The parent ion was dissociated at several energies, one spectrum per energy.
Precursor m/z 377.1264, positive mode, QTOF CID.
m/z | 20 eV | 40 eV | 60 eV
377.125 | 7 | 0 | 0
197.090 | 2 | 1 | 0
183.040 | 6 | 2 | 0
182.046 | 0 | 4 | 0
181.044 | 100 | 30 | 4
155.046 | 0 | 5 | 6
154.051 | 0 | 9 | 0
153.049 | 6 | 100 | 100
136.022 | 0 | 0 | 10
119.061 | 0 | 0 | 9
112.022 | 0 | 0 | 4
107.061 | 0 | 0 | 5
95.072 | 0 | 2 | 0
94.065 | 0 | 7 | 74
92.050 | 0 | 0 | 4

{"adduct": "[M+H]+", "fragments": "94.065 C6H8N+", "formula": "C15H19F3N4O2S", "smiles": "Cc1cc(C)nc(SCC(=O)N2CCCC2C(=O)NCC(F)(F)F)n1", "name": "1-{2-[(4,6-dimethylpyrimidin-2-yl)sulfanyl]acetyl}-N-(2,2,2-trifluoroethyl)pyrrolidine-2-carboxamide"}
